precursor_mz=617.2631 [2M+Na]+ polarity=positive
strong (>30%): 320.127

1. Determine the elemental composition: C18H19NO3
2. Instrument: Bruker timsTOF Pro 2
3. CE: 20 eV
4. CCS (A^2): 246.9
